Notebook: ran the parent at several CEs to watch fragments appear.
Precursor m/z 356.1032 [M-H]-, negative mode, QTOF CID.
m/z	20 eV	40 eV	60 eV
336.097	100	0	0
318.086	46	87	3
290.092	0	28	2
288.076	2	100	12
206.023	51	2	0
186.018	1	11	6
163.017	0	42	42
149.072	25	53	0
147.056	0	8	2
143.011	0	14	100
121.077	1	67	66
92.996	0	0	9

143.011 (C7H2F3-) becomes the base peak at high energy, while 336.097 (C16H13F3N3O2-) holds that role at low energy.
{"fragments": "336.097 C16H13F3N3O2-, 318.086 C16H11F3N3O-, 290.092 C15H11F3N3-, 288.076 C15H9F3N3-, 206.023 C8H4F4NO-, 186.018 C8H3F3NO-, 163.017 C7H3F4-, 149.072 C8H9N2O-", "formula": "C16H15F4N3O2", "smiles": "Cc1c[nH]c(C2(NC(=O)c3cccc(C(F)(F)F)c3F)CCOC2)n1", "name": "2-fluoro-N-[3-(4-methyl-1H-imidazol-2-yl)oxolan-3-yl]-3-(trifluoromethyl)benzamide"}
